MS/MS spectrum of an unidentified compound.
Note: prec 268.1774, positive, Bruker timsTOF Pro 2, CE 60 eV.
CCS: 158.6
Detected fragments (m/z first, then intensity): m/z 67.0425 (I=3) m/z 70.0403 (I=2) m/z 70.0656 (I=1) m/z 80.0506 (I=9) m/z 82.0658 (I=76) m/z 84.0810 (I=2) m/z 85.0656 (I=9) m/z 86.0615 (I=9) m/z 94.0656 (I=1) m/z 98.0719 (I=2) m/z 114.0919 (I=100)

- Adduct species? [M+H]+
- Neutral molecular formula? C12H21N5O2
- Can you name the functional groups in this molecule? amide, methoxy, tertiary amine, pyrrolidine
- Compound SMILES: CCn1nncc1CN1CCCC1(COC)C(N)=O
- Library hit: 1-[(1-ethyl-1H-1,2,3-triazol-5-yl)methyl]-2-(methoxymethyl)pyrrolidine-2-carboxamide
